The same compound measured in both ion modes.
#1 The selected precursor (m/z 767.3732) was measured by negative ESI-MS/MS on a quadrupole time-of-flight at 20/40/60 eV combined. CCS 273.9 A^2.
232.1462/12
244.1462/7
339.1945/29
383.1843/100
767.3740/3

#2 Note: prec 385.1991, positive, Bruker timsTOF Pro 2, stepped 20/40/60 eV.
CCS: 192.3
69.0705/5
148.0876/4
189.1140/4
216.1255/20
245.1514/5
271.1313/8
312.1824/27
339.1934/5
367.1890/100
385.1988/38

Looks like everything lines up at 384.1902 from 767.3732 as [2M-H]-, 384.1918 from 385.1991 as [M+H]+ neutral.
Write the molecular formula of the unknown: C19H24N6O3. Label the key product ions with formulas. from the [M+H]+ precursor, 367.1890 C19H23N6O2+; 271.1313 C13H15N6O+; 245.1514 C12H17N6+; 216.1255 C11H14N5+; 69.0705 C5H9+. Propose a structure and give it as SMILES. O=C(O)c1cnc(N2CCCC(c3n[nH]cc3NC(=O)C3CCCC3)C2)cn1.
